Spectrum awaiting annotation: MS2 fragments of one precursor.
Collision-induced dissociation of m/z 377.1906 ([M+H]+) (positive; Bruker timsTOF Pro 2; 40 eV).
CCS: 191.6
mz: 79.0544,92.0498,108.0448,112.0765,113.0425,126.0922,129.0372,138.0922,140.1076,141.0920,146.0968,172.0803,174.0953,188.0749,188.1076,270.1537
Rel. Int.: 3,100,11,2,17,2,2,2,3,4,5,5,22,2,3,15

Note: [M+H]+ assumed; M = 377.1906 - 1.0073 = 376.1833 Da.
Taking C20H28N2O3S from the 76 candidates at 10 ppm (+3.3 ppm error, RDBE 8).
Given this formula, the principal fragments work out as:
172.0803 C8H14NOS+, loss of C12H15NO2
146.0968 C10H12N+, loss of C10H17NO3S
141.0920 C8H13O2+, loss of C12H16N2OS
140.1076 C8H14NO+, loss of C12H15NO2S
108.0448 C6H6NO+, loss of C14H23NO2S
92.0498 C6H6N+, loss of C14H23NO3S
79.0544 C6H7+, loss of C14H22N2O3S
Substructures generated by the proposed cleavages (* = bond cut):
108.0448 *N(*)C(=O)CCC(=C)C
79.0544 *c1ccccc1
This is 4-(4-methylpent-4-enoyl)-9-(phenylimino)-1-oxa-9lambda6-thia-4-azaspiro[5.5]undecan-9-one (C20H28N2O3S): C=C(C)CCC(=O)N1CCOC2(CCS(=O)(=Nc3ccccc3)CC2)C1
